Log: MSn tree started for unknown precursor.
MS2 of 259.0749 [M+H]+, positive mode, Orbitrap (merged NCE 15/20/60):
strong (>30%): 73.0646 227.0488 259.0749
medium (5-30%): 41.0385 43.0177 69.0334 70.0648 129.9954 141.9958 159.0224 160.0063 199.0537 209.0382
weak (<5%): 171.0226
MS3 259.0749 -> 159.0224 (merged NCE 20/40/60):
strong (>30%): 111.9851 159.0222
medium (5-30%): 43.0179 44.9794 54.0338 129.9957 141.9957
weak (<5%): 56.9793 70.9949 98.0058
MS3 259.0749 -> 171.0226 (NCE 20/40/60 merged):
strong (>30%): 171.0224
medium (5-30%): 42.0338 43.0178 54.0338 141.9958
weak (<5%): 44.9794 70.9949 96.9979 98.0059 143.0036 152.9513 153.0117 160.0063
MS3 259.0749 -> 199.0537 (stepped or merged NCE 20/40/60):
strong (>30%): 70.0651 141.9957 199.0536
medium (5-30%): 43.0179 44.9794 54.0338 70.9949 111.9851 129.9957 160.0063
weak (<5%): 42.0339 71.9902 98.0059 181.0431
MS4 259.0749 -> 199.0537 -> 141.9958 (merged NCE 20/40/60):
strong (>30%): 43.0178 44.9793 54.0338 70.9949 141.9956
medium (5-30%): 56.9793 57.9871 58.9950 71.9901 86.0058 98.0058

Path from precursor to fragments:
C10H15N2O4S+ -(C5H8O2)-> C5H7N2O2S+
C10H15N2O4S+ -(C4H8O2)-> C6H7N2O2S+
C10H15N2O4S+ -(C2H4O2)-> C8H11N2O2S+ -(C3H7N)-> C5H4NO2S+
formula: C10H14N2O4S
smiles: COC(C)(C)C(=O)NCc1nc(C(=O)O)cs1
